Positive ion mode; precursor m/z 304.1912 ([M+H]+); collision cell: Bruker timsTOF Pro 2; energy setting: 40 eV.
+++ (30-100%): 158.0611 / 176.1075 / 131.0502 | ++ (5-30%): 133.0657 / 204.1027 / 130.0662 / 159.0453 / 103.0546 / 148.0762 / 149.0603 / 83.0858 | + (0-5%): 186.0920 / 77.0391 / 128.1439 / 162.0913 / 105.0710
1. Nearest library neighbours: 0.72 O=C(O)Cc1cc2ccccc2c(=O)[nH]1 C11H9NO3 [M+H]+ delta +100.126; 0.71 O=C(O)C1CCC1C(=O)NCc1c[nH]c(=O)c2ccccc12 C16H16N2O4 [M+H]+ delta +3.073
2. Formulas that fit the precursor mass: C11H25N7OS (-0.7 ppm), C18H25NO3 (+1.6 ppm), C15H29NO3S (-9.5 ppm); 12 CHNOPSFCl formulas within 10 ppm
3. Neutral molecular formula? C18H25NO3
4. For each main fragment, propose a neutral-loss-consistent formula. 204.1027 C12H14NO2+; 176.1075 C11H14NO+; 158.0611 C10H8NO+; 133.0657 C9H9O+; 131.0502 C9H7O+
5. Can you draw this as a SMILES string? CCN(C(=O)CCc1ccccc1C(=O)O)C1CCCCC1
